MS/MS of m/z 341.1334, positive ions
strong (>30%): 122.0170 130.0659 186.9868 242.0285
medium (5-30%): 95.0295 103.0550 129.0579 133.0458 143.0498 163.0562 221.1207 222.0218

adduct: [M+H]+
candidate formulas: C16H21FN2O3S (+1.3 ppm), C14H23F3N2S2 (+1.9 ppm), C17H14F2N6 (+3.9 ppm), C12H20F3N4O2P (-4.3 ppm), C10H22Cl2N8O (-9.5 ppm); 68 CHNOPSFCl formulas within 10 ppm
formula: C16H21FN2O3S
smiles: C=C(C)CN(CC)C(=O)c1ccc(F)c(S(=O)(=O)NC2CC2)c1
instrument: Bruker timsTOF Pro 2
collision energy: 40 eV
ccs: 179.3
